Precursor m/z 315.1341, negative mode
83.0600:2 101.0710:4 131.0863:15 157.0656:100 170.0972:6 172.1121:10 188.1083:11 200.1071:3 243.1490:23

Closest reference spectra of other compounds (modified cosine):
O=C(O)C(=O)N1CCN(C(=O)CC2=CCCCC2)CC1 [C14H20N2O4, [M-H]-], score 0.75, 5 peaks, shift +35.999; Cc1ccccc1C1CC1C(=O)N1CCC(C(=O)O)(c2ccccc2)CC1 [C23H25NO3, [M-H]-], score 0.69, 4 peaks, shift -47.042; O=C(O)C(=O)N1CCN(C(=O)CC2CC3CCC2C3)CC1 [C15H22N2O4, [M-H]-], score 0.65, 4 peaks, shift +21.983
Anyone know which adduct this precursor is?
[M-H]-
Provide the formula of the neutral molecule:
C17H20N2O4
Interpreted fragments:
243.1490 C15H19N2O-; 200.1071 C13H14NO-; 188.1083 C12H14NO-; 172.1121 C12H14N-; 170.0972 C12H12N-; 157.0656 C11H9O-; 131.0863 C10H11-; 101.0710 C4H9N2O-
Candidate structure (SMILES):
O=C(O)C(=O)N1CCN(C(=O)Cc2ccc3c(c2)CCC3)CC1
Which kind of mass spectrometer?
Bruker timsTOF Pro 2
Which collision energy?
40 eV
Collision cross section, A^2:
190.4
